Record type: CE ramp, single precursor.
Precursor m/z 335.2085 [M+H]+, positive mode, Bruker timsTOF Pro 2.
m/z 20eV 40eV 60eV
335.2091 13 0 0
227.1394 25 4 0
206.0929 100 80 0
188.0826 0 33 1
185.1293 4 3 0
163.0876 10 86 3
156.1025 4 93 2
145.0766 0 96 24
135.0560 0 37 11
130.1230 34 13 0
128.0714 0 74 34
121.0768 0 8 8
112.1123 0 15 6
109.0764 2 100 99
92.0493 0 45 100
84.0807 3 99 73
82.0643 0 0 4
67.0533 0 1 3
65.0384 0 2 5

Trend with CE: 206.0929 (C10H12N3O2+) dominant early, 92.0493 (C6H6N+) dominant late.
{"fragments": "227.1394 C11H19N2O3+, 206.0929 C10H12N3O2+, 188.0826 C10H10N3O+, 163.0876 C9H11N2O+, 156.1025 C8H14NO2+, 145.0766 C9H9N2+, 135.0560 C7H7N2O+, 130.1230 C7H16NO+", "formula": "C17H26N4O3", "smiles": "CCOC1CCCN(C(=O)NCCC(=O)Nc2ccc(C)cn2)C1", "name": "3-[(3-ethoxypiperidine-1-carbonyl)amino]-N-(5-methylpyridin-2-yl)propanamide"}
